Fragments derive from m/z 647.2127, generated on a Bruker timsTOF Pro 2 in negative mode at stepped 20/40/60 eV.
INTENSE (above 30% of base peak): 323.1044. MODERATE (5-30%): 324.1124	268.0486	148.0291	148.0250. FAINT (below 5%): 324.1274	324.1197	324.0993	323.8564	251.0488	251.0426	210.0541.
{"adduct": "[2M-H]-", "neutral_mass": "324.1110", "formula": "C18H16N2O4", "rdbe": "12", "smiles": "O=C(Nc1ccc2oc(=O)[nH]c2c1)c1ccccc1OCC1CC1"}
